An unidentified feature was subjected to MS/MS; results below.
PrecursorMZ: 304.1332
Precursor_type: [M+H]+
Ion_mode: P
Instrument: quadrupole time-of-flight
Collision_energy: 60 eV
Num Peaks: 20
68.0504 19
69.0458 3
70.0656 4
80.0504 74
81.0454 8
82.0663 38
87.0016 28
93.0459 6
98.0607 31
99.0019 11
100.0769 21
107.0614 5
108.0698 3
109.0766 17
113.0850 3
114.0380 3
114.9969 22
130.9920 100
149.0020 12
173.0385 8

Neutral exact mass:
303.1253
Formula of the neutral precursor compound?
C12H21N3O4S
What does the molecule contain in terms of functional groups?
alcohol, methoxy, sulfonamide, pyrrolidine, imidazole
Elucidated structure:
COC1CC(CO)N(S(=O)(=O)c2cn(C(C)C)cn2)C1
